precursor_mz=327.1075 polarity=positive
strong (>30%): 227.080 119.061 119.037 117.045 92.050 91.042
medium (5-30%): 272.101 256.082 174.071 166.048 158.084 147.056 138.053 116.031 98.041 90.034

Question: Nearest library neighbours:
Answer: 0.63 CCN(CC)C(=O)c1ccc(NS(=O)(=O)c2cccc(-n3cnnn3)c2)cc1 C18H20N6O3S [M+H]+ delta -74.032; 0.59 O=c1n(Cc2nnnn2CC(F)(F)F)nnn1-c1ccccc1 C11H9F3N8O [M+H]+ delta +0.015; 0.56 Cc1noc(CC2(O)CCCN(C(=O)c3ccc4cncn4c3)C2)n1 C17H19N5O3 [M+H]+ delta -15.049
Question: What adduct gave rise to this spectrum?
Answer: [M+H]+
Question: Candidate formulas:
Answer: C14H13F3N4O2 (+3.6 ppm), C13H24Cl2N2OS (+4.9 ppm), C11H22N2O5S2 (+9.8 ppm); 64 CHNOPSFCl formulas within 10 ppm
Question: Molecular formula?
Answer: C14H13F3N4O2
Question: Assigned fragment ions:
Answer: 138.053 C5H7F3N+, 119.061 C7H7N2+, 117.045 C7H5N2+
Question: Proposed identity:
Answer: (3S,4S)-1-{imidazo[1,5-a]pyridine-6-carbonyl}-4-(trifluoromethyl)pyrrolidine-3-carboxamide
Question: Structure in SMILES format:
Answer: NC(=O)C1CN(C(=O)c2ccc3cncn3c2)CC1C(F)(F)F
Question: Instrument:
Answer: Bruker timsTOF Pro 2
Question: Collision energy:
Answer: 60 eV
Question: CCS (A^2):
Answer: 171.2
